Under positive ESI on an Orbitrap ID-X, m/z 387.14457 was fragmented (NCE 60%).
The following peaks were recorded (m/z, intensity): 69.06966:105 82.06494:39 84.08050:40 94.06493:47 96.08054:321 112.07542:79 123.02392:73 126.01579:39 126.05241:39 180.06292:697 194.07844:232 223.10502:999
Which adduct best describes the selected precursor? [M+H]+. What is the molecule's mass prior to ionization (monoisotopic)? 386.1366. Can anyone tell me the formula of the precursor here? C17H19F4N4O2+. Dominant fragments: 223.10502 C9H14F3N2O+; 194.07844 C8H11F3NO+; 180.06292 C7H9F3NO+; 96.08054 C6H10N+; 69.06966 C5H9+. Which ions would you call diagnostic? 84.08050 = tetrahydropyridinium (piperidine type). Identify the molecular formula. C17H18F4N4O2. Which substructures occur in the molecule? amide; tertiary amine; benzene ring; piperidine; trifluoromethyl; aryl fluoride. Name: 1-{[5-(4-fluorophenyl)-1,2,4-oxadiazol-3-yl]methyl}-N-(2,2,2-trifluoroethyl)piperidine-4-carboxamide. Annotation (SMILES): O=C(NCC(F)(F)F)C1CCN(Cc2noc(-c3ccc(F)cc3)n2)CC1.
